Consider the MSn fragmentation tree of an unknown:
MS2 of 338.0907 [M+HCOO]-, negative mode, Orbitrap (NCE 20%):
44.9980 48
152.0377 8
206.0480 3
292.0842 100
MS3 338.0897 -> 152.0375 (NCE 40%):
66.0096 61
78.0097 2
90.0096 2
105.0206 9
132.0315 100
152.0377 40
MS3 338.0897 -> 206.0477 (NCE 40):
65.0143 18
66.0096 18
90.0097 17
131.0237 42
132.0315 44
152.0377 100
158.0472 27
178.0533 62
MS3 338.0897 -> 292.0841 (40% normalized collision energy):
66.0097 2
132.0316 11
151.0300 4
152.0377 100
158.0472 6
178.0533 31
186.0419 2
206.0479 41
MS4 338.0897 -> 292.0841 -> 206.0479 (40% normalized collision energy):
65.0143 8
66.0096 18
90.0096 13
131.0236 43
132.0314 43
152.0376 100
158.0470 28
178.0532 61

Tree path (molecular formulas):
C13H13FN5O5- -(C8H10O5)-> C5H3FN5-
C13H13FN5O5- -(C2H9FO5)-> C11H4N5-
C13H13FN5O5- -(CH2O2)-> C12H11FN5O3- -(C4H6O2)-> C8H5FN5O-
Formula: C12H12FN5O3
Name: Islatravir
Smiles: C#CC1(CO)OC(n2cnc3c(N)nc(F)nc32)CC1O
